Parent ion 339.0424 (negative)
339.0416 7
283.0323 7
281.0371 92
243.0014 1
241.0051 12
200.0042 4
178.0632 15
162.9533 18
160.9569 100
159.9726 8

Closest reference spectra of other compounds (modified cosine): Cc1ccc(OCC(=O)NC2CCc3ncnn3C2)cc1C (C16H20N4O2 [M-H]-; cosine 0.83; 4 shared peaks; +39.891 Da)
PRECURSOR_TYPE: [M-H]-
Candidate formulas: C14H14Cl2N4O2 (+0.9 ppm), C12H12N4O6S (+5.7 ppm), C7H16ClF3N6S2 (-6.4 ppm), C17H10ClFN4O (-8.9 ppm); 127 CHNOPSFCl formulas within 10 ppm
Write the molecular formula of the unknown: C14H14Cl2N4O2
Major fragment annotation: 281.0371 C12H11Cl2N4-; 160.9569 C6H3Cl2O-
What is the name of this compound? N-[(4-cyclopropyl-4H-1,2,4-triazol-3-yl)methyl]-2-(3,5-dichlorophenoxy)acetamide
Predicted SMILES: O=C(COc1cc(Cl)cc(Cl)c1)NCc1nncn1C1CC1
MS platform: Bruker timsTOF Pro 2
Collision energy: 20 eV
Collision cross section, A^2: 174.9
